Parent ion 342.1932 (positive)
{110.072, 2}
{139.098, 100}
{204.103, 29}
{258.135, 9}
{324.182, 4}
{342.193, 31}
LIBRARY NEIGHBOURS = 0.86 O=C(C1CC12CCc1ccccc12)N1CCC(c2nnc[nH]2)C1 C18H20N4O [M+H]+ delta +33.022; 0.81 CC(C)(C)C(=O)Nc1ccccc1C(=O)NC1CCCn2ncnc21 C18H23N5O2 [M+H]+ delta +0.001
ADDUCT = [M+H]+
FORMULA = C18H23N5O2
NEUTRAL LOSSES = H2O (water) to 324.182
RDBE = 10
SMILES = CC(C)(C)C(=O)Nc1ccccc1C(=O)NCc1nncn1C1CC1
INSTRUMENT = Bruker timsTOF Pro 2
COLLISION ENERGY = 20 eV
CCS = 181.1
